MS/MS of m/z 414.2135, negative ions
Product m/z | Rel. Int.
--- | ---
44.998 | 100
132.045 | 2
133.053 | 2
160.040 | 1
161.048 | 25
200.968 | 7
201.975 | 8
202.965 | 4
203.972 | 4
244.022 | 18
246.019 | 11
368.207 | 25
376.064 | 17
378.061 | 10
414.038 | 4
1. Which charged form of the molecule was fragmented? [M+HCOO]-
2. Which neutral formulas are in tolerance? C15H28ClN9 (-0.9 ppm), C12H31N7O4S (-1.4 ppm), C20H27N5O2 (-3.2 ppm), C12H29ClFN9O (-4.0 ppm); 17 CHNOPSFCl formulas within 5 ppm
3. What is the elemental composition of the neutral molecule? C20H27N5O2
4. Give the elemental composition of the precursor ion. C21H28N5O4-
5. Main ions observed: 368.207 C20H26N5O2-, 161.048 C9H7NO2-
6. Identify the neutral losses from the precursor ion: CH2O2 (formic acid from the adduct) to 368.207
7. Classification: Quinolines and derivatives / Quinolones and derivatives
8. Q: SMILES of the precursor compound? O=C1CCc2cc(OCCCCc3nnnn3C3CCCCC3)ccc2N1
9. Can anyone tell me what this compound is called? cilostazol
10. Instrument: Orbitrap ID-X, MSn scans merged into one pseudo-MS2
11. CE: merged NCE 15/20/40/60
